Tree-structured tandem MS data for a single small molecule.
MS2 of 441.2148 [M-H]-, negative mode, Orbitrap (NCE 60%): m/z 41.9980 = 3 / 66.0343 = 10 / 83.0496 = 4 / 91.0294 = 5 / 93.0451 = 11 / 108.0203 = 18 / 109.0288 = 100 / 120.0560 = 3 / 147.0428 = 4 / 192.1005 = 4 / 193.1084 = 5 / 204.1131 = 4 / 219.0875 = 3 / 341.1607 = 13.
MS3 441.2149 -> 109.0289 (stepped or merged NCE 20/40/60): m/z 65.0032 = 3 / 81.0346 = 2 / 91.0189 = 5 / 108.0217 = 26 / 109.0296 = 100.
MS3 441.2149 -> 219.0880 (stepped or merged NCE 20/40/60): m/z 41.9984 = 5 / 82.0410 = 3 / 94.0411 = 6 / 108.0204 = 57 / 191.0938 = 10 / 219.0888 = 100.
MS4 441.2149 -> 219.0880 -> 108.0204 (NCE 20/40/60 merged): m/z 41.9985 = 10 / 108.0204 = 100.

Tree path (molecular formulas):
C23H29N4O5- -(C17H24N4O3)-> C6H5O2-
C23H29N4O5- -(C13H18O3)-> C10H11N4O2- -(C6H9NO)-> C4H2N3O-
Question: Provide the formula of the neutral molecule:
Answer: C23H30N4O5
Question: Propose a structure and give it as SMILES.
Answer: c1ccc2c(c1)OCC(Cn1cc(NC(=O)C3CCCN(C(=O)OC(C)(C)C)C3)cn1)O2
